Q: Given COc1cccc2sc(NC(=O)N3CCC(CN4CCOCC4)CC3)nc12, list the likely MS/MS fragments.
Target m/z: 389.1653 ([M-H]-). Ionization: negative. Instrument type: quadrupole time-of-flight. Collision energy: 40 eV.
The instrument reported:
138.002; 54 | 139.010; 611 | 162.998; 34 | 164.005; 100 | 189.013; 32 | 190.992; 1000 | 274.065; 111 | 275.073; 174 | 288.082; 58 | 289.086; 34 | 329.106; 28 | 344.130; 521 | 374.141; 449 | 389.165; 825.
